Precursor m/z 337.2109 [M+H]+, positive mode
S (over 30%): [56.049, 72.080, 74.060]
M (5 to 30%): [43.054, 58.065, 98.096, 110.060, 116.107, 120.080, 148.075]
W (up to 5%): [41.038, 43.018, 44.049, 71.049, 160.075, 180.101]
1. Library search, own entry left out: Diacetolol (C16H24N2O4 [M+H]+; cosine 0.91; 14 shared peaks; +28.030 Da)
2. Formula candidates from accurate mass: C12H29N6O3P (-0.7 ppm), C11H25FN8O3 (+0.8 ppm), C16H30F2N2OS (-3.2 ppm), C18H28N2O4 (-3.8 ppm); 11 CHNOPSFCl formulas within 5 ppm
3. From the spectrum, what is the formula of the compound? C18H28N2O4
4. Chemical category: Organic oxygen compounds > Organooxygen compounds > Carbonyl compounds
5. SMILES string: CCCC(=O)Nc1ccc(OCC(O)CNC(C)C)c(C(C)=O)c1
6. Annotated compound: acebutolol
7. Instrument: Orbitrap ID-X
8. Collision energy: 60% (normalized)
